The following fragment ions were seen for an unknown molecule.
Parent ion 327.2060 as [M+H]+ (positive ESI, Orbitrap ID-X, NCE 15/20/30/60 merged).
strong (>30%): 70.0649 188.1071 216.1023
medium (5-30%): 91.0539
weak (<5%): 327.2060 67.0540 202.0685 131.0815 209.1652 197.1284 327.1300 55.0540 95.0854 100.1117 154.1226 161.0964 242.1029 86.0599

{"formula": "C20H26N2O2", "groups": "amide; benzene ring; pyrrolidine", "smiles": "O=C(NCC1(C2CC2)CC1)C1CCCN1C(=O)Cc1ccccc1"}
